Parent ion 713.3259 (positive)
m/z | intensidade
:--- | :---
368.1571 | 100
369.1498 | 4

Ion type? [2M+Na]+
Which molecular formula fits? C18H23N3O4
MS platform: Bruker timsTOF Pro 2
Energy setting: stepped 20/40/60 eV
CCS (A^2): 255.2
